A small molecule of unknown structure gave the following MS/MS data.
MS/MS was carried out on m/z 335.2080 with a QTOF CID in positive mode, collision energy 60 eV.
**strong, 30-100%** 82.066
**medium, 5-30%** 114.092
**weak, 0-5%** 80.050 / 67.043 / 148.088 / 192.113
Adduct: [M+H]+
Formula: C17H26N4O3
Smiles: COC1CC(C(=O)NCc2ccnc(N3CCOCC3)c2)N(C)C1
